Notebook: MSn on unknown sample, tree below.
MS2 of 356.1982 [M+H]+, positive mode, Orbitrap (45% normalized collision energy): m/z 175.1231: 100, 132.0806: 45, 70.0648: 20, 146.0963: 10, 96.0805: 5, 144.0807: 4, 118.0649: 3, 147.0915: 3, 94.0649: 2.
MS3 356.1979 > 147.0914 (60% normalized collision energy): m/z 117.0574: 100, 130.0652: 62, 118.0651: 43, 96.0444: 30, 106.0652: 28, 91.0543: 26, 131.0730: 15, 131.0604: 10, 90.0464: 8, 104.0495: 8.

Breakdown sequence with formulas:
C20H26N3O3+ -(C11H15NO3)-> C9H11N2+
formula	C20H25N3O3
smiles	COc1ccc(NC(=O)CN2CCC(c3ccccn3)CC2)cc1OC
